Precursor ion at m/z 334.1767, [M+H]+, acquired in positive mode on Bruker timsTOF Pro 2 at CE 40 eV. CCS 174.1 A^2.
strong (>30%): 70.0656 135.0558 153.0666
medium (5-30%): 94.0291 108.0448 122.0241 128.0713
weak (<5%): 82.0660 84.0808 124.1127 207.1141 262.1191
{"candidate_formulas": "C17H23N3O4 (+1.7 ppm), C17H26ClF2NO (+7.0 ppm), C8H22F3N9S (+7.0 ppm), C12H21F2N7O2 (-9.2 ppm), C13H19N9O2 (+9.8 ppm); 32 CHNOPSFCl formulas within 10 ppm", "formula": "C17H23N3O4", "diagnostic_ions": "70.0656 = pyrrolinium (proline/pyrrolidine immonium)", "groups": "amide, pyridine, pyrrolidine", "smiles": "CNC(=O)c1cc(OC2CCN(C(=O)COCC3CC3)C2)ccn1"}
